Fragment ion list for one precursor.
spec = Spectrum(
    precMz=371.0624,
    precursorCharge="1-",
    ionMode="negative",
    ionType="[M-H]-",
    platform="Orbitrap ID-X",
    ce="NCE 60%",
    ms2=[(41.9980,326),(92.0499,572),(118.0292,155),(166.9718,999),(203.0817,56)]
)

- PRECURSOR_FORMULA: C19H16ClN2O2S-
- Loss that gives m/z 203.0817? C8H5ClS
- Any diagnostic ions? 41.9980 = cyanate
- Assigned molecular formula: C19H17ClN2O2S
- Double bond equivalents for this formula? 12
- Propose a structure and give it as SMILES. CC(C)NC(=O)c1cccc(NC(=O)c2sc3ccccc3c2Cl)c1
